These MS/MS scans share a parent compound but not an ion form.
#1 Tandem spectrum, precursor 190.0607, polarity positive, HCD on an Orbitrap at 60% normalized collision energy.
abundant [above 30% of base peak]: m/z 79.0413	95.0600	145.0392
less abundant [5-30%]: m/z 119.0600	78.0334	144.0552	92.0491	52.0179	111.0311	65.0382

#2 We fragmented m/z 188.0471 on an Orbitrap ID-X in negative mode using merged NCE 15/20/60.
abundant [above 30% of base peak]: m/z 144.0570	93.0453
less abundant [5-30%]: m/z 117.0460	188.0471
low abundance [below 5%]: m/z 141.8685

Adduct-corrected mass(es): 189.0534 from 190.0607 as [M+H]+; 189.0544 from 188.0471 as [M-H]-.
formula	C9H7N3O2
fragments	from the [M+H]+ precursor, 144.0552 C8H6N3+; 79.0413 C5H5N+; 78.0334 C5H4N+; 52.0179 C3H2N+
smiles	OC(=O)c1cnn(-c2ccncc2)c1
name	1-(Pyridin-4-yl)-1H-pyrazole-4-carboxylic acid
